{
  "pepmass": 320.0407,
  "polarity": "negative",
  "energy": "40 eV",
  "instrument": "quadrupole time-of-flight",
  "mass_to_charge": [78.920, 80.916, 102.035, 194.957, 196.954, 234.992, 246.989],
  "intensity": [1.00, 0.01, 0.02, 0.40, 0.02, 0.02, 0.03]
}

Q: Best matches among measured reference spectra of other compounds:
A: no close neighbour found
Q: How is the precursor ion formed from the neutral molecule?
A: [M-H]-
Q: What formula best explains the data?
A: C14H16BrN3O
Q: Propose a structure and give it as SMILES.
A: C1(C(=O)NC)CCCC1Nc1ccc(Br)cc1C#N
